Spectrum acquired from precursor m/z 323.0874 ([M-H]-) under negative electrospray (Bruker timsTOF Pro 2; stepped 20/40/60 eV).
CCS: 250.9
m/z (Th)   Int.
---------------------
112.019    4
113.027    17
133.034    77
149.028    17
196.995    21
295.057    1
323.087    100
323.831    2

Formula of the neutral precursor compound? C15H17FN2O3S. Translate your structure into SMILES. O=S(=O)(c1c[nH]c2cccc(F)c12)N1CCOCC12CCC2.
